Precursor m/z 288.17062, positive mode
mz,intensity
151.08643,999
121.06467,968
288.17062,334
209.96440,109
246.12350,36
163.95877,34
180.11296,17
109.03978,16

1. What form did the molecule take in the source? [M+H]+
2. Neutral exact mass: 287.1634
3. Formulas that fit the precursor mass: C16H21N3O2 (-0.1 ppm), C13H25ClF3N (+2.0 ppm), C11H22ClN7 (+2.9 ppm), C11H24F3N3S (-3.3 ppm); 9 CHNOPSFCl formulas within 5 ppm
4. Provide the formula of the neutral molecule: C16H21N3O2
5. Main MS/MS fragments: 246.12350 C13H16N3O2+, 151.08643 C8H11N2O+, 121.06467 C8H9O+
6. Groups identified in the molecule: amide, methoxy, benzene ring, pyrazole
7. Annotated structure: COc1ccc(CNC(=O)c2cnn(C(C)C)c2C)cc1
8. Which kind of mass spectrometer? Orbitrap ID-X
9. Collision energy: NCE 15
